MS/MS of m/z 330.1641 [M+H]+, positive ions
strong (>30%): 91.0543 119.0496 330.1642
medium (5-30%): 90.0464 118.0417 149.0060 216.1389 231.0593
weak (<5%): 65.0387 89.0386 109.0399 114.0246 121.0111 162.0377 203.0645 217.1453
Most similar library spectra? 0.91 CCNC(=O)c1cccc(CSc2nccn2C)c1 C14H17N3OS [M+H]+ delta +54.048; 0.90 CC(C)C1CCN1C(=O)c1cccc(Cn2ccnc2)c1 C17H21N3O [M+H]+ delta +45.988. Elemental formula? C18H23N3OS. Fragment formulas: 231.0593 C12H11N2OS+; 119.0496 C8H7O+; 91.0543 C7H7+. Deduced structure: CC1CCN(C(=O)c2cccc(CSc3nccn3C)c2)CC1. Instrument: Bruker timsTOF Pro 2. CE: stepped 20/40/60 eV. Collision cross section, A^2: 176.8.
